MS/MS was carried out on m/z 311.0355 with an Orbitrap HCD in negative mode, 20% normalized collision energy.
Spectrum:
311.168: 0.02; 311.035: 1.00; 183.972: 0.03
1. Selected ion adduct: [M-H]-
2. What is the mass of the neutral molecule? 312.0432
3. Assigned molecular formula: C14H14Cl2N2O2
4. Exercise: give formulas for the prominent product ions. 183.972 C8H4Cl2N-
5. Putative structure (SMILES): CC1(NC(=O)c2cc3c(Cl)c(Cl)ccc3[nH]2)CCOC1
